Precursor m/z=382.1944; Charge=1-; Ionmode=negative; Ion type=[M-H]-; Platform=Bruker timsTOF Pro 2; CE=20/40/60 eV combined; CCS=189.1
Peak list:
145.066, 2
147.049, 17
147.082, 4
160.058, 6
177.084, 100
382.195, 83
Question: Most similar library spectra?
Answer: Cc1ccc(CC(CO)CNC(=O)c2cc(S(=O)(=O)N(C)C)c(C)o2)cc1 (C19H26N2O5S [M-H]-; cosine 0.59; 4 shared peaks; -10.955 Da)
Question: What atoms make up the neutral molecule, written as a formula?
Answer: C22H26FN3O2
Question: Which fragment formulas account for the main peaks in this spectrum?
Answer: 177.084 C10H10FN2-; 160.058 C10H7FN-; 147.082 C10H11O-; 147.049 C9H6FN-
Question: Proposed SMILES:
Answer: CC(CO)(CNC(=O)NCCc1c[nH]c2ccc(F)cc12)Cc1ccccc1
